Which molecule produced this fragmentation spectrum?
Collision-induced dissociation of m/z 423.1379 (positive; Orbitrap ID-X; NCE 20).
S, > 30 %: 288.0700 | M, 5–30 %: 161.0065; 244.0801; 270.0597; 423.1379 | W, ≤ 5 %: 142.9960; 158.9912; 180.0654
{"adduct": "[M+H]+", "fragments": "270.0597 C12H13FNO3S+, 244.0801 C11H15FNO2S+, 161.0065 C6H6FO2S+", "formula": "C20H23FN2O5S", "groups": "methoxy; urea; benzene ring; piperidine; aryl fluoride", "smiles": "COc1cccc(NC(=O)N2CCC(S(=O)(=O)c3ccc(F)cc3)CC2)c1OC"}
